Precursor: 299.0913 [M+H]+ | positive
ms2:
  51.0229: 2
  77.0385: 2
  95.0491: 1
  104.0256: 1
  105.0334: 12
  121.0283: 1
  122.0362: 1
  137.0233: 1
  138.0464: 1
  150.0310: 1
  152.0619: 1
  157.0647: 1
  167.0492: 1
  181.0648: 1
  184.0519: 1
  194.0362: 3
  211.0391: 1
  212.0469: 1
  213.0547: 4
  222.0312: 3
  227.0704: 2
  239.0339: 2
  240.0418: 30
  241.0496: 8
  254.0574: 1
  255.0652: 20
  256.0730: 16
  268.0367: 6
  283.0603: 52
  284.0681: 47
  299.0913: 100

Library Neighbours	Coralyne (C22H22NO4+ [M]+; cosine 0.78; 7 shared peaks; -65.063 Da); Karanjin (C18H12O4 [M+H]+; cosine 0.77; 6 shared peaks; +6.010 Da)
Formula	C17H14O5
Fragments	284.0681 C16H12O5+; 283.0603 C16H11O5+; 268.0367 C15H8O5+; 256.0730 C15H12O4+; 255.0652 C15H11O4+; 241.0496 C14H9O4+; 240.0418 C14H8O4+; 222.0312 C14H6O3+
Np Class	Shikimates and Phenylpropanoids > Flavonoids > Flavonols
Groups	phenol, methoxy, benzene ring
Smiles	COc1cc(O)c2c(=O)c(OC)c(-c3ccccc3)oc2c1
Name	5-Hydroxy-3,7-dimethoxyflavone
Main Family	Zingiberaceae
Instrument	Orbitrap ID-X, MSn scans merged into one pseudo-MS2
Collision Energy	stepped or merged NCE 20/40/45/60
